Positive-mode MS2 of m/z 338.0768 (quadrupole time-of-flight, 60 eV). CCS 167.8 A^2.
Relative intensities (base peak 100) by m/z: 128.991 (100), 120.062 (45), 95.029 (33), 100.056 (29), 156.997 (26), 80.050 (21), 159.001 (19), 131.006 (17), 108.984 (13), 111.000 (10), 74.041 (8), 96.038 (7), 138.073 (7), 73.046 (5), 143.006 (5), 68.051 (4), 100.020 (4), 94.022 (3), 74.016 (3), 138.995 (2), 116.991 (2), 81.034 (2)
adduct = [M+H]+
formula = C14H15ClF3NO3
smiles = O=C(CCOc1ccc(F)c(Cl)c1)N1CC(F)(F)CC1CO
name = 3-(3-chloro-4-fluorophenoxy)-1-[4,4-difluoro-2-(hydroxymethyl)pyrrolidin-1-yl]propan-1-one
